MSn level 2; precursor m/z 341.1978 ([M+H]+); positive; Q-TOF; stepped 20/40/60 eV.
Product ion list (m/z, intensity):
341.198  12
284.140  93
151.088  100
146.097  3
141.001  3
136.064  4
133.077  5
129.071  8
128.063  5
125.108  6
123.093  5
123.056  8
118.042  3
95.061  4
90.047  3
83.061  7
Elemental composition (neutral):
C19H24N4O2
Proposed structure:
Cc1n[nH]c(C(C)C)c1C(=O)NCc1ccc(C(=O)NC2CC2)cc1
